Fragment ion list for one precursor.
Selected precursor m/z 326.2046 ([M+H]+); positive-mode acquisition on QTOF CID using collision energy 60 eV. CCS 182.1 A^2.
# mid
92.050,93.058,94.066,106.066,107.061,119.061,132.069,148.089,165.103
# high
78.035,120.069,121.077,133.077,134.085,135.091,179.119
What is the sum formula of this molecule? C17H25F2N3O. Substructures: secondary amine; aniline nitrogen; pyridine; morpholine. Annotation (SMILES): FC1(F)CCCCCC1NCc1ccc(N2CCOCC2)nc1.
